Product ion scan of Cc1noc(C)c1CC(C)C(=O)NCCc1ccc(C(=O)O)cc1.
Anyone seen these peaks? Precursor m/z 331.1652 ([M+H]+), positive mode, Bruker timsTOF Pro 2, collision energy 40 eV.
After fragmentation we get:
[77.038]=4 [C6H5+] / [103.055]=18 [C8H7+] / [105.070]=5 [C8H9+] / [110.060]=5 [C6H8NO+] / [131.050]=100 [C9H7O+] / [138.092]=2 [C8H12NO+] / [148.077]=2 [C9H10NO+] / [149.060]=3 [C9H9O2+]
